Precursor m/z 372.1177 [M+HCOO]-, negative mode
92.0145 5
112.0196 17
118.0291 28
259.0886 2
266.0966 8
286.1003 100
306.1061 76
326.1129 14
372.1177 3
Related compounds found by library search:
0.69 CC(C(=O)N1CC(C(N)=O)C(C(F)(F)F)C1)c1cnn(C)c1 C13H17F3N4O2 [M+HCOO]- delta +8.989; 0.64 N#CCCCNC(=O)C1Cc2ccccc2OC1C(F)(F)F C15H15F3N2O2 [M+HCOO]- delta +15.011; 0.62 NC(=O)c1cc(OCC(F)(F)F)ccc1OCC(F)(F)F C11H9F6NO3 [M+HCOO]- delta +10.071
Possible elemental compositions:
C15H16F3N3O2 (+0.1 ppm), C13H13N9O2 (+0.8 ppm), C10H22FN5O2S2 (-1.2 ppm), C10H23ClN5O3P (-9.8 ppm); 51 CHNOPSFCl formulas within 10 ppm
Which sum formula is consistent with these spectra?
C15H16F3N3O2
Parent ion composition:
C16H17F3N3O4-
Assign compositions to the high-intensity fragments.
306.1061 C15H14F2N3O2-; 286.1003 C15H13FN3O2-; 118.0291 C7H4NO-
What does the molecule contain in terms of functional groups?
amide; tertiary amine; nitrile; benzene ring; pyrrolidine; trifluoromethyl
Inferred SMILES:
N#Cc1cccc(OCCN2CC(C(N)=O)C(C(F)(F)F)C2)c1
Which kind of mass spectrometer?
Bruker timsTOF Pro 2
Collision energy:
20 eV
Collision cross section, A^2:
181.3
